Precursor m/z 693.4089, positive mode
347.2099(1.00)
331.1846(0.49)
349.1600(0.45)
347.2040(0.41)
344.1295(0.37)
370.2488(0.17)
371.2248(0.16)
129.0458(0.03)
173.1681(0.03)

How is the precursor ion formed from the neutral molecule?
[2M+H]+
Formula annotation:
C18H26N4O3
Formula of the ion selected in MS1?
C36H53N8O6+
What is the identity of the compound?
2-[({[1-(2-methylphenyl)cyclohexyl]methyl}carbamoyl)amino]propanediamide
Report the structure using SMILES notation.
Cc1ccccc1C1(CNC(=O)NC(C(N)=O)C(N)=O)CCCCC1
MS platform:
Bruker timsTOF Pro 2
Energy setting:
20 eV
CCS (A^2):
252.5
